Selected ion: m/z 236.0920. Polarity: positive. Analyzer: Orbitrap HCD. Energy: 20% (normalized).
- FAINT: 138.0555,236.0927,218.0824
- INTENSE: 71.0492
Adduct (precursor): [M+H]+
Which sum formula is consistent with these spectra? C12H13NO4
Which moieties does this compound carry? carboxylic acid; amide; benzene ring
Structure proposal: O=C(O)c1cccc(NC(=O)C2CCCO2)c1
